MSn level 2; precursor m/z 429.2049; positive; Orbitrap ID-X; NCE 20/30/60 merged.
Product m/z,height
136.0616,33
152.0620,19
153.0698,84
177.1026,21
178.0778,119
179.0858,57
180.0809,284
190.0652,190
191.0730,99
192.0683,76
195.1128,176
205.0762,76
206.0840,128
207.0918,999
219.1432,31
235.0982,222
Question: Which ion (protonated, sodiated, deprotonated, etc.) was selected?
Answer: [M+H-H2O]+
Question: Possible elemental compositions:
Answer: C20H40ClFO3S2 (-2.1 ppm), C21H35O8P (+2.8 ppm), C24H26N6O3 (+3.5 ppm); 85 CHNOPSFCl formulas within 5 ppm
Question: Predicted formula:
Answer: C24H26N6O3
Question: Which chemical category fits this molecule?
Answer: Benzene and substituted derivatives / Biphenyls and derivatives
Question: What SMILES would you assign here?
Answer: CCCc1nc(C(C)(C)O)c(C(=O)O)n1Cc1ccc(-c2ccccc2-c2nn[nH]n2)cc1
Question: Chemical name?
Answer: Olmesartan
